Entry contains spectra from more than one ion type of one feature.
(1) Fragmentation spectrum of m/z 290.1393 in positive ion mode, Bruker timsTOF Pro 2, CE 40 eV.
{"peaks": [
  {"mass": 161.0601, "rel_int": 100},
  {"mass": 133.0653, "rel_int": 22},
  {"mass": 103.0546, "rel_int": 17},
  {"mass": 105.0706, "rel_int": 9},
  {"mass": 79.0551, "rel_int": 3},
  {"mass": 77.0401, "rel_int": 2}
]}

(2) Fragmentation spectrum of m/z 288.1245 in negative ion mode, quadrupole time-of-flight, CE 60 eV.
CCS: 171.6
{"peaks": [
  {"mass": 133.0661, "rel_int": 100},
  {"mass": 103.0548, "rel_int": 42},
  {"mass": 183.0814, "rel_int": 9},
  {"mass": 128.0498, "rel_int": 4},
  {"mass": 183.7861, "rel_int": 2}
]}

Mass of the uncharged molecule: 289.1320 from 290.1393 as [M+H]+, 289.1318 from 288.1245 as [M-H]-.
Provide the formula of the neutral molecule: C16H19NO4
Exercise: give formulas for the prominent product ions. from the [M-H]- precursor, 183.0814 C13H11O-, 133.0661 C9H9O-, 128.0498 C9H6N-, 103.0548 C8H7-
Canonical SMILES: O=C(O)C1CCCN(C(=O)c2ccc3c(c2)CCOC3)C1
